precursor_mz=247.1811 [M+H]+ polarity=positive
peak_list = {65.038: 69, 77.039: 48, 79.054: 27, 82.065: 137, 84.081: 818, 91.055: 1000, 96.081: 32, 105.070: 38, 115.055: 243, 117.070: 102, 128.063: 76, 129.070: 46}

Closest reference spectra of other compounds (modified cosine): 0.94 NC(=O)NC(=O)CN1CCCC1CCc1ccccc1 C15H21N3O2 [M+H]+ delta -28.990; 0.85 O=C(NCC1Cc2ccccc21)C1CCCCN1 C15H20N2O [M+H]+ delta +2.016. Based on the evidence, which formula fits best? C15H22N2O. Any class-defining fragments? 91.055 = benzyl/tropylium; 77.039 = phenyl. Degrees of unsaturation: 6. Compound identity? N-methyl-2-[2-(2-phenylethyl)pyrrolidin-1-yl]acetamide. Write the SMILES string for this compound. CNC(=O)CN1CCCC1CCc1ccccc1. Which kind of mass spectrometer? Bruker timsTOF Pro 2. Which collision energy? 60 eV. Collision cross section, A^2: 156.7.
